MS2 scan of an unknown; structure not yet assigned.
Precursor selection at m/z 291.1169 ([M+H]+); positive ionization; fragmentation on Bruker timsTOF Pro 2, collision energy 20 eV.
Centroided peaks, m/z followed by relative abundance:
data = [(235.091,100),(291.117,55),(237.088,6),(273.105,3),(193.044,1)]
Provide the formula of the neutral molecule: C15H18N2O2S
Structure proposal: CCCOc1ccc(-c2csc(NC(=O)CC)n2)cc1
